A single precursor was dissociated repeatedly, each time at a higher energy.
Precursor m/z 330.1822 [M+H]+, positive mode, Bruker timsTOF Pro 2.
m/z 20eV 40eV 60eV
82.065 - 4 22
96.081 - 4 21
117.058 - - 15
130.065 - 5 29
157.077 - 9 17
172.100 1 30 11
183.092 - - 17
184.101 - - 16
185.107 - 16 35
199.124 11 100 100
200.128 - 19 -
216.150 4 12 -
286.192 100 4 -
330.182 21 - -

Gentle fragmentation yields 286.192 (C17H24N3O+) as the main ion, while stronger fragmentation makes 199.124 (C13H15N2+) the main ion.
1. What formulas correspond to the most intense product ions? 286.192 C17H24N3O+; 216.150 C13H18N3+; 199.124 C13H15N2+; 185.107 C12H13N2+; 184.101 C12H12N2+; 183.092 C12H11N2+; 172.100 C11H12N2+; 157.077 C10H9N2+
2. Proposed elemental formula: C18H23N3O3
3. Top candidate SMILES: C(C)(C)c1nn(-c2ccccc2)cc1CNC(=O)C(C)(C)C(=O)O
